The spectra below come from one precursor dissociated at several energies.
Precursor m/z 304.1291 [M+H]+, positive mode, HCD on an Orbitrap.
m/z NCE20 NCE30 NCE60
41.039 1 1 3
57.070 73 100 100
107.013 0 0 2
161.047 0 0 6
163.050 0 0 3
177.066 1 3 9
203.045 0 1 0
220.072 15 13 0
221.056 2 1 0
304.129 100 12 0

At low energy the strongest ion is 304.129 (C15H18N3O4+), but at high energy 57.070 (C4H9+) outgrows it.
- Major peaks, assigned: 220.072 C10H10N3O3+; 57.070 C4H9+
- MolecularFormula: C15H17N3O4
- Structure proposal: CC(C)(C)C(=O)Nc1nnc(-c2ccc3c(c2)OCCO3)o1
